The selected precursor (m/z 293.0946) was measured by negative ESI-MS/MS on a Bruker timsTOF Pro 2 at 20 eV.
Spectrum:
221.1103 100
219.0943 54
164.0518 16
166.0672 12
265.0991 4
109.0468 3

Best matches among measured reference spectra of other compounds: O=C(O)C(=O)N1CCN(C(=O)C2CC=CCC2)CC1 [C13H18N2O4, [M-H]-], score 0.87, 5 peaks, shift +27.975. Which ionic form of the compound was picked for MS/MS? [M-H]-. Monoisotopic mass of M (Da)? 294.1016. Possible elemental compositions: C14H15FN2O4 (+1.0 ppm), C10H14N8OS (+2.5 ppm), C11H16F2N2O5 (-2.9 ppm); 38 CHNOPSFCl formulas within 10 ppm. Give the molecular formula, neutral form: C14H15FN2O4. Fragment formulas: 221.1103 C12H14FN2O-; 219.0943 C12H12FN2O-; 164.0518 C9H7FNO-. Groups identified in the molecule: carboxylic acid, amide, benzene ring, piperazine, aryl fluoride. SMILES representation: Cc1cc(C(=O)N2CCN(C(=O)C(=O)O)CC2)ccc1F. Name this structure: 2-[4-(4-fluoro-3-methylbenzoyl)piperazin-1-yl]-2-oxoacetic acid.
